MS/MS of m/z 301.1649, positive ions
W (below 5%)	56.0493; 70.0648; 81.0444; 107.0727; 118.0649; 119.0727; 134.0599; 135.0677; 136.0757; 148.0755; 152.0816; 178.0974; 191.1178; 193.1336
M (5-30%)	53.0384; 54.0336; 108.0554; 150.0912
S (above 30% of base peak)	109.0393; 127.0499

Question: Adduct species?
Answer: [M+H]+
Question: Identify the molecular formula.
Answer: C16H20N4O2
Question: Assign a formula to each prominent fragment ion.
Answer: 150.0912 C9H12NO+, 109.0393 C5H5N2O+, 108.0554 C5H6N3+, 54.0336 C3H4N+, 53.0384 C4H5+
Question: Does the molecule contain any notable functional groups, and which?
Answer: amide, methoxy, aniline nitrogen, benzene ring, piperazine, pyrazole
Question: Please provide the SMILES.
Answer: c1n[nH]c(C(=O)N2CCN(c3cccc(OC)c3)CC2)c1C
Question: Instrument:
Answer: Orbitrap ID-X
Question: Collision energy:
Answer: 60% (normalized)
